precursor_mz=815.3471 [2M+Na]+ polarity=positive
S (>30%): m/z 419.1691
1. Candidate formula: C21H24N4O4
2. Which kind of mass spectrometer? Bruker timsTOF Pro 2
3. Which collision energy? 60 eV
4. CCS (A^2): 269.3
